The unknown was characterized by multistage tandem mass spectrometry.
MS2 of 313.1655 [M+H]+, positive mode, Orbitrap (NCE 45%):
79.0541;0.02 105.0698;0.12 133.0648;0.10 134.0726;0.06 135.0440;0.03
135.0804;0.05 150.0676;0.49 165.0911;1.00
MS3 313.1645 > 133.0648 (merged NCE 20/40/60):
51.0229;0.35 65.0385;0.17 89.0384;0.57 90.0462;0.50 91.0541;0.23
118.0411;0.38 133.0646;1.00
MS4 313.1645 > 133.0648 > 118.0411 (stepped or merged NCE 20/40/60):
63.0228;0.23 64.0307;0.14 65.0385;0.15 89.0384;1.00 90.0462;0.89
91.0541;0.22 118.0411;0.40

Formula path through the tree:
C17H21N4O2+ -(C8H12N4O)-> C9H9O+ -(CH3)-> C8H6O+
Which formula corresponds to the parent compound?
C17H20N4O2
Structure, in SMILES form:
COc1ccc(CCNc2nccn3nc(C)cc23)cc1OC
Which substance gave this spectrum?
N-[2-(3,4-dimethoxyphenyl)ethyl]-2-methylpyrazolo[1,5-a]pyrazin-4-amine
